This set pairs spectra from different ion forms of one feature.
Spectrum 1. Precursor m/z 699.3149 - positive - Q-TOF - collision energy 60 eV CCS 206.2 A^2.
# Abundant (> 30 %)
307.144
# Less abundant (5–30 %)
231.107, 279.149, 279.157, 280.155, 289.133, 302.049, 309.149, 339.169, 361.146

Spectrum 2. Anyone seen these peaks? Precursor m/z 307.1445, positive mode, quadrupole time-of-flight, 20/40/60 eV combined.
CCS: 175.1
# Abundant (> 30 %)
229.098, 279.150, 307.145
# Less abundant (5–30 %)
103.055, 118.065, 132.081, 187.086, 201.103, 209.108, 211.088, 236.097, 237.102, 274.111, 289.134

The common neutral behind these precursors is 338.1628 from 699.3149 as [2M+Na]+, 338.1634 from 307.1445 as [M+H-CH3OH]+.
Question: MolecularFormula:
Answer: C20H22N2O3
Question: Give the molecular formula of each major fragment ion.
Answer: from the [2M+Na]+ precursor, 309.149 C20H21O3+; 307.144 C19H19N2O2+; 289.133 C19H17N2O+; 279.149 C18H19N2O+
Question: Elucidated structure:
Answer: COC(C)(C(=O)Nc1ccc2c(c1)CCCC(=O)N2)c1ccccc1
Question: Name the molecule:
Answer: 2-methoxy-N-(2-oxo-2,3,4,5-tetrahydro-1H-1-benzazepin-7-yl)-2-phenylpropanamide
